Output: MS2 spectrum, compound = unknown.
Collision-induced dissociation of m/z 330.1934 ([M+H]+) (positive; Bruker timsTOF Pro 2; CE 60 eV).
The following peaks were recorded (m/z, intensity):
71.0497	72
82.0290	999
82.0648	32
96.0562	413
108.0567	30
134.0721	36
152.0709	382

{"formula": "C17H23N5O2", "smiles": "C1CC(Nc2cccnn2)CCN1C(=O)c1c(C)noc1C(C)C"}
